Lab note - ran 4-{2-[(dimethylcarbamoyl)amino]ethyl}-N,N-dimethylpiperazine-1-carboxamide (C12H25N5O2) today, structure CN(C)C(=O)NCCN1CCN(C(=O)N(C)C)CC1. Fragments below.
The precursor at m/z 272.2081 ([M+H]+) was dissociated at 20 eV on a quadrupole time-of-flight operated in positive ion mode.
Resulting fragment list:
115.087 / 16 C5H11N2O+
182.093 / 17 C8H12N3O2+
227.151 / 100 C10H19N4O2+
272.208 / 6 C12H26N5O2+
Ion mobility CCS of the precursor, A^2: 166.0
